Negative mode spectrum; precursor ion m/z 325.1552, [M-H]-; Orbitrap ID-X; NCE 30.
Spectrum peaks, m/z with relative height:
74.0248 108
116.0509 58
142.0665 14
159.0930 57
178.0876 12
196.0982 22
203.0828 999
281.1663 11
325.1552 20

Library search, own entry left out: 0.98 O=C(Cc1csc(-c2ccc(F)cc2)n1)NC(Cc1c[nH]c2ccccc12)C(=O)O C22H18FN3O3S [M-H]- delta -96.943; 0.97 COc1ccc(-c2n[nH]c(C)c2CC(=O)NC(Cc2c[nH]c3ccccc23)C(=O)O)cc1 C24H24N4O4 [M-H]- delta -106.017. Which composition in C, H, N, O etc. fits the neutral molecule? C19H22N2O3. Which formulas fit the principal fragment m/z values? 203.0828 C11H11N2O2-, 159.0930 C10H11N2-, 116.0509 C8H6N-, 74.0248 C2H4NO2-. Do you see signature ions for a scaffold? 74.0248 = glycinate. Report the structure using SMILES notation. O=C(CC1=CCCCC1)NC(Cc1c[nH]c2ccccc12)C(=O)O.
